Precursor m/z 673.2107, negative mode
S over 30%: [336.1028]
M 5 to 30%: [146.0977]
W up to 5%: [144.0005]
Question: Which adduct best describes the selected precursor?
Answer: [2M-H]-
Question: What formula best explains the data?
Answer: C15H19N3O4S
Question: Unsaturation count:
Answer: 8
Question: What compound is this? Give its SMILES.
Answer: C(=O)(O)C(CC)Cc1ccc(NS(=O)(=O)c2cn[nH]c2C)cc1
Question: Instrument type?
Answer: Bruker timsTOF Pro 2
Question: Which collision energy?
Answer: stepped 20/40/60 eV
Question: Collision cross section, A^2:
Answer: 240.0
